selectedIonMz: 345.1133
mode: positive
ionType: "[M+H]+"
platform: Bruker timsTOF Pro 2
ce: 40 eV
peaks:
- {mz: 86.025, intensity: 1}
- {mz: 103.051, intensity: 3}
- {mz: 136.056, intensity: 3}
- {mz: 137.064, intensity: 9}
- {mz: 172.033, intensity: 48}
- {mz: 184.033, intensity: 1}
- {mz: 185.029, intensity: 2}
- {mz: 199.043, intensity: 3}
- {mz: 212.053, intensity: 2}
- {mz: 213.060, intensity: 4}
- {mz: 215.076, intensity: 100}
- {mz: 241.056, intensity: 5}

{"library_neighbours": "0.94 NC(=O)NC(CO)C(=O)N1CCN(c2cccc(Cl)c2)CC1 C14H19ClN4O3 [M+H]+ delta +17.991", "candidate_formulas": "C19H17FO5 (+0.1 ppm), C11H21FN2O7S (+2.0 ppm), C14H18ClFN4O3 (+2.5 ppm), C23H17FS (+7.3 ppm); 93 CHNOPSFCl formulas within 10 ppm", "formula": "C14H18ClFN4O3", "fragments": "241.056 C11H11ClFN2O+; 215.076 C10H13ClFN2+; 213.060 C10H11ClFN2+; 172.033 C8H8ClFN+; 137.064 C8H8FN+", "smiles": "C1CN(c2ccc(F)cc2Cl)CCN1C(=O)C(CO)NC(N)=O"}
